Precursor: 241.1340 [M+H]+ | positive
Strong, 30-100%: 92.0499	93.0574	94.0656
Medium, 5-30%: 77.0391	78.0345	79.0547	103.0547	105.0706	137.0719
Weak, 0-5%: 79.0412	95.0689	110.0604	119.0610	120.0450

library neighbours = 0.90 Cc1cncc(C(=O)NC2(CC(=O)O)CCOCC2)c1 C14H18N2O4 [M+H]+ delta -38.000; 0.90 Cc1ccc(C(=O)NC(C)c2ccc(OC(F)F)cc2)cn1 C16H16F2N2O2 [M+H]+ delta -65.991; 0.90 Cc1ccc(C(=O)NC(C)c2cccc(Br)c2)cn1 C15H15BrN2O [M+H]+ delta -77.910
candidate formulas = C7H18ClFN6 (+0.7 ppm), C15H16N2O (+1.9 ppm), C14H21ClO (-5.7 ppm), C9H18F2N2O3 (-7.6 ppm), C10H22FO3P (-9.7 ppm); 10 CHNOPSFCl formulas within 10 ppm
formula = C15H16N2O
groups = amide, benzene ring, pyridine
smiles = Cc1ccc(C(=O)NC(C)c2ccccc2)cn1
instrument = Bruker timsTOF Pro 2
collision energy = 60 eV
ccs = 164.1
